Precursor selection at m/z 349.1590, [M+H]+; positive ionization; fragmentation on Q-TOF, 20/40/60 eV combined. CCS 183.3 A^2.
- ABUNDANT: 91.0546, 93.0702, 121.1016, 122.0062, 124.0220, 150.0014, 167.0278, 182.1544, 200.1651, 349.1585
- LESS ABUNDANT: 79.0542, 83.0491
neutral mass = 348.1508
precursor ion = C18H25N2O3S+
fragments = 200.1651 C11H22NO2+, 167.0278 C7H7N2OS+, 150.0014 C7H4NOS+
formula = C18H24N2O3S
rdbe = 8
groups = amide; alcohol; thiophene
smiles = O=C(NC(C1CCOCC1)C1(CO)CCC1)c1cc2sccc2[nH]1
